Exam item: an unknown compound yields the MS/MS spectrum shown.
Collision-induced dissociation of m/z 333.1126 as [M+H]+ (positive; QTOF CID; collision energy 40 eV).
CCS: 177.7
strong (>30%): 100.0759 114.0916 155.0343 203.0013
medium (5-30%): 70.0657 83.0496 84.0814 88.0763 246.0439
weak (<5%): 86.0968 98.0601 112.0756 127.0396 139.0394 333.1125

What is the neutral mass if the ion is [M+H]+? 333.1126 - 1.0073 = 332.1053 Da.
Formula: C13H20N2O6S, +3.4 ppm, RDBE 5 (one of 80 candidates at 10 ppm).
Product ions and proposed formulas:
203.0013 C7H7O5S+, loss of C6H14N2O
114.0916 C6H12NO+, loss of C7H9NO5S
100.0759 C5H10NO+, loss of C8H11NO5S; methylene-morpholinium
84.0814 C5H10N+, loss of C8H11NO6S
70.0657 C4H8N+, loss of C9H13NO6S
Matched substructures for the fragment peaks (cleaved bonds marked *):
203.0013 *S(=O)(=O)c1cc(C(=O)OC)oc1C
114.0916 *CCN1CCOCC1
100.0759 *CN1CCOCC1
Candidate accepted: COC(=O)c1cc(S(=O)(=O)NCCN2CCOCC2)c(C)o1, C13H20N2O6S.
